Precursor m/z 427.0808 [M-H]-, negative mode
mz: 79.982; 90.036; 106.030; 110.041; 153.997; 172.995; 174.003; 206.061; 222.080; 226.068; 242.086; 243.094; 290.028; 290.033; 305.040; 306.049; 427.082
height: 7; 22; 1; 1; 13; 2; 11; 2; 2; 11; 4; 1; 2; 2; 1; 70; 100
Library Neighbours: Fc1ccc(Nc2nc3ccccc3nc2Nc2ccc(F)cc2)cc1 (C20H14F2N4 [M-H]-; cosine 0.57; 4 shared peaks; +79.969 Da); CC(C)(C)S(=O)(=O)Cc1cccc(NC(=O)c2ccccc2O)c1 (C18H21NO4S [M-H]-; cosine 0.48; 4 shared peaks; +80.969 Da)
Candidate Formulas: C26H17FO3S (-0.4 ppm), C18H21FN2O5S2 (+1.1 ppm), C23H19Cl2FN2O (+5.2 ppm), C16H10F2N10O3 (-5.8 ppm), C13H11F3N10O4 (-8.4 ppm); 307 CHNOPSFCl formulas within 10 ppm
Formula: C18H21FN2O5S2
Fragments: 226.068 C14H9FNO-, 174.003 C6H5FNO2S-, 153.997 C6H4NO2S-
Smiles: CC(C)(C)S(=O)(=O)Cc1cccc(NC(=O)c2ccc(S(N)(=O)=O)c(F)c2)c1
Instrument: Bruker timsTOF Pro 2
Collision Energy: 20/40/60 eV combined
Ccs: 203.2
